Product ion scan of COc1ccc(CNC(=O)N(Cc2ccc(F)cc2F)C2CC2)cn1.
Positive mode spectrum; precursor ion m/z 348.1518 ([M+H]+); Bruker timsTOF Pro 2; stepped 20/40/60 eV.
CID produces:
mz 165.067 abund 100 [C8H9N2O2+]
mz 348.154 abund 70 [C18H20F2N3O2+]
mz 133.041 abund 13
mz 108.045 abund 10
mz 127.036 abund 5 [C7H5F2+]
mz 150.043 abund 5 [C7H6N2O2+]
mz 123.067 abund 4 [C7H9NO+]
mz 105.046 abund 4
mz 184.094 abund 3 [C10H12F2N+]
Ion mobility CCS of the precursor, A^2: 179.1
